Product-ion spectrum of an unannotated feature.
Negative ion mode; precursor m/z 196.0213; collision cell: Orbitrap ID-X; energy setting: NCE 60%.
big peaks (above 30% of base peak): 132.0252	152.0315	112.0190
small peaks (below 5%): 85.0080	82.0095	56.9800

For [M-H]- the neutral molecule weighs 196.0213 + 1.0073 = 197.0286.
Against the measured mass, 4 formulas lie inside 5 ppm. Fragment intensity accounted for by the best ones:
C9H5F2NO2 -1.3 ppm, 100%
C4H6ClF2N5 +3.0 ppm, 76%
C6H12ClNO2S +4.3 ppm, 52%
C12H4FNO +4.5 ppm, 76%
m/z 152.0315 fits C8H4F2N- from C9H5F2NO2 but has no sub-formula in C4H6ClF2N5.
Scoring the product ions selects C9H5F2NO2 (mass error -1.3 ppm, RDBE 7).
Fragment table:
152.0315 C8H4F2N-, loss of carbon dioxide (CO2)
132.0252 C8H3FN-, loss of CHFO2
112.0190 C8H2N-, loss of CH2F2O2
Assign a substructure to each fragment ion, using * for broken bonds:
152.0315 *c1cc2c(F)ccc(F)c2[nH]1
This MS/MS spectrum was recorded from O=C(O)c1cc2c(F)ccc(F)c2[nH]1, which has the formula C9H5F2NO2.
